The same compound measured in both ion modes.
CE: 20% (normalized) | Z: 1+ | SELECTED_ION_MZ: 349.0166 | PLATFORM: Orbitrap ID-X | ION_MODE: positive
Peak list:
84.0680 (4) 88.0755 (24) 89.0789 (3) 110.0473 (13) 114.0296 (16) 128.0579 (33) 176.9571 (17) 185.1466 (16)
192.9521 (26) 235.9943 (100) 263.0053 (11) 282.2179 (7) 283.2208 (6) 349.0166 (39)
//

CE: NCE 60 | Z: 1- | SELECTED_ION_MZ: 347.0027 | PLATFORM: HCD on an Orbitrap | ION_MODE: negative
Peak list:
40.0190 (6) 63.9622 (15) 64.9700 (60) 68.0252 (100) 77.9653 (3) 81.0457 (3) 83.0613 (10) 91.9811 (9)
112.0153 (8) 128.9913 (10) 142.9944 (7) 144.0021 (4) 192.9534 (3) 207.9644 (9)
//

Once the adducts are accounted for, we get 348.0093 from 349.0166 as [M+H]+; 348.0100 from 347.0027 as [M-H]-.
State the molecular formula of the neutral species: C11H10ClFN4O4S. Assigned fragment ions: from the [M+H]+ precursor, 235.9943 C8H8ClFNO2S+; 192.9521 C6H3ClFO2S+; 176.9571 C6H3ClFOS+; 114.0296 C3H4N3O2+. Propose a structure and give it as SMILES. C(CNS(=O)(=O)c1ccc(F)c(Cl)c1)n1cc(C(=O)O)nn1.
